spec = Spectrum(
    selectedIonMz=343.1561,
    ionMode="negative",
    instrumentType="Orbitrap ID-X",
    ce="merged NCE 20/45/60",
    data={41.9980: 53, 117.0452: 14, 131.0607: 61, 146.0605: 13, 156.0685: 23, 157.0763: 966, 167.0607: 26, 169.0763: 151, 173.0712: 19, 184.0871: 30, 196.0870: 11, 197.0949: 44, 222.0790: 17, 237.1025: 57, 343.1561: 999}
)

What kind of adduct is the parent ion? [M-H]-. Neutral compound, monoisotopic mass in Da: 344.1637. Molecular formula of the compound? C21H20N4O. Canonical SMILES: Cn1cc(C(=O)N2CCCC2c2nc3ccccc3[nH]2)c2ccccc21.
